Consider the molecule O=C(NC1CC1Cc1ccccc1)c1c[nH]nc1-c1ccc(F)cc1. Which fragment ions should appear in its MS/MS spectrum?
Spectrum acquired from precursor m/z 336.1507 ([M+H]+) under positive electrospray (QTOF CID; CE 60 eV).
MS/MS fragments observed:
75.023: 0.03 C6H3+, 91.055: 0.32, 95.030: 0.22 C6H4F+, 107.030: 0.20, 116.063: 0.03, 122.041: 0.07, 131.086: 0.03 C10H11+, 133.046: 0.17, 134.041: 0.93, 146.040: 0.06 C9H5FN+, 148.020: 0.07, 161.051: 0.02 C9H6FN2+, 162.036: 1.00, 189.047: 0.59 C10H6FN2O+
CCS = 178.6
